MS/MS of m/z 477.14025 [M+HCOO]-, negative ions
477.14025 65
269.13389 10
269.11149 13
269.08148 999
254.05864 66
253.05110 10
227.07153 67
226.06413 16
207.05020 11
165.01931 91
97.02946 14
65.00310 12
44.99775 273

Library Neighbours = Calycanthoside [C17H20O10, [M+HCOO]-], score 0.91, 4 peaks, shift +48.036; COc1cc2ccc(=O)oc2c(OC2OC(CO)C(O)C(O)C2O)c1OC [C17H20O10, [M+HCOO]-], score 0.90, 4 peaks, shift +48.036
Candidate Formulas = C22H24O9 (0.0 ppm), C10H22ClF5N8O3 (-0.7 ppm), C16H31ClFN2O4PS (+1.3 ppm), C15H30ClFN4O3S2 (-2.6 ppm); 115 CHNOPSFCl formulas within 5 ppm
Formula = C22H24O9
Fragments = 269.08148 C16H13O4-, 254.05864 C15H10O4-, 227.07153 C14H11O3-, 165.01931 C8H5O4-, 44.99775 CHO2-
Smiles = COc1cc(OC2OC(CO)C(O)C(O)C2O)cc2c1C(=O)CC(c1ccccc1)O2
Name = 5-MethoxyPinocembroside
Instrument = Orbitrap ID-X
Collision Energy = merged NCE 15/20/60
